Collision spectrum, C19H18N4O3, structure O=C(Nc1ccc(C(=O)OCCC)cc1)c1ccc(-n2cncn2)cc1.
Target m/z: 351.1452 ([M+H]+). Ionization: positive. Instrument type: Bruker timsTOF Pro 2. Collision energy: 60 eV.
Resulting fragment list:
30-100%: 90.034	117.045	118.029	145.040	145.064	172.051 | 5-30%: 76.031	104.026	108.045	121.029	144.056
